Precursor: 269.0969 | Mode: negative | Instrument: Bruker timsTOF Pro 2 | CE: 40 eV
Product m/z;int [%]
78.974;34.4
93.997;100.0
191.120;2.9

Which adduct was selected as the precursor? [M-H]-. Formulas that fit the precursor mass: C12H18N2O3S (+1.3 ppm), C10H20FO5P (+3.5 ppm), C17H15FO2 (-5.3 ppm); 28 CHNOPSFCl formulas within 10 ppm. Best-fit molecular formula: C12H18N2O3S. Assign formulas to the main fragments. 93.997 CH4NO2S-, 78.974 HNO2S-. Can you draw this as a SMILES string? CCc1ccc(C(=O)NCCNS(C)(=O)=O)cc1.
